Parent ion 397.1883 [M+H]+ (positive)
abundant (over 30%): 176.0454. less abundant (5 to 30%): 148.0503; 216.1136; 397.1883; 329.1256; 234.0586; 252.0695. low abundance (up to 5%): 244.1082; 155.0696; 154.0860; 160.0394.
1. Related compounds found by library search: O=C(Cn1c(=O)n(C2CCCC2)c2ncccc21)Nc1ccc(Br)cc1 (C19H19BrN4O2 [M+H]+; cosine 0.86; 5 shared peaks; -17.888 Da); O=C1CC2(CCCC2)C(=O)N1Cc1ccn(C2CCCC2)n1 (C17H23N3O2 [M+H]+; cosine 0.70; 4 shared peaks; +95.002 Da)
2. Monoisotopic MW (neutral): 396.1798
3. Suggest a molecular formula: C21H24N4O4
4. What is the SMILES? COc1ccc(OC)c(NC(=O)Cn2c(=O)n(C3CCCC3)c3ncccc32)c1
5. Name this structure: 2-{3-CYCLOPENTYL-2-OXO-1H,2H,3H-IMIDAZO[4,5-B]PYRIDIN-1-YL}-N-(2,5-DIMETHOXYPHENYL)ACETAMIDE
6. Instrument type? Orbitrap ID-X
7. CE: NCE 30%
